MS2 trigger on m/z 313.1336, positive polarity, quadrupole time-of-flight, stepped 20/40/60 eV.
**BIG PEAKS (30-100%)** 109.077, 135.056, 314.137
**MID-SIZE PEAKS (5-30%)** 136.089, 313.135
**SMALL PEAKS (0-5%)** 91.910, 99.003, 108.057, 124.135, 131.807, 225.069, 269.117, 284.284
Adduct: [M+H]+
Formula: C13H20N4O3S
Smiles: Cc1cnccc1NC(=O)NCC1CCN(S(C)(=O)=O)C1
